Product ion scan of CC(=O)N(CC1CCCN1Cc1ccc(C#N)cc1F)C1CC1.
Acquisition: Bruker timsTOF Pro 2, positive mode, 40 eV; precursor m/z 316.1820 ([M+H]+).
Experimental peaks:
81.0338, 33 [C5H5O+] / 81.0448, 25 / 84.0809, 602 [C5H10N+] / 109.0764, 146 [C6H9N2+] / 110.0840, 57 [C6H10N2+] / 126.0919, 999 [C7H12NO+] / 134.0400, 27 [C8H5FN+] / 151.0872, 43 [C8H11N2O+] / 179.1184, 172 [C10H15N2O+]
CCS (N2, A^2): 173.2
